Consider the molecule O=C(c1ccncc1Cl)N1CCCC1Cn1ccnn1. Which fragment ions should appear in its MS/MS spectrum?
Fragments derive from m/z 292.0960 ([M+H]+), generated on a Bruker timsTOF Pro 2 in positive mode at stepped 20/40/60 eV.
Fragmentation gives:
INTENSE, >30% | 139.991 [C6H3ClNO+] 223.064 [C11H12ClN2O+]
MODERATE, 5-30% | 84.985 111.995 [C5H3ClN+]
FAINT, <5% | 76.019 [C5H2N+]
Ion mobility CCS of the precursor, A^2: 164.3
